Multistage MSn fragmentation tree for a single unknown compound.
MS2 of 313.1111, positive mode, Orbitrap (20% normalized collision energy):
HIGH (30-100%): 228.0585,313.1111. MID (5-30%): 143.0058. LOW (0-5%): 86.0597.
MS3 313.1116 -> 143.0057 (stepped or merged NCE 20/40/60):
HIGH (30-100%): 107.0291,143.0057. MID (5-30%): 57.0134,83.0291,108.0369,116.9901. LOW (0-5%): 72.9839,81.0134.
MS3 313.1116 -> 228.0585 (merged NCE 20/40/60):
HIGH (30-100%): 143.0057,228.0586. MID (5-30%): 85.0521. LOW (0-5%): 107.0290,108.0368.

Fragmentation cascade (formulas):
C15H19ClFN2O2+ -(C8H14N2O2)-> C7H5ClF+
C15H19ClFN2O2+ -(C4H7NO)-> C11H12ClFNO+
1. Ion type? [M+H]+
2. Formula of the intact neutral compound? C15H18ClFN2O2
3. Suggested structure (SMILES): O1CCN(Cc2c(F)cccc2Cl)CC1C(=O)NC1CC1
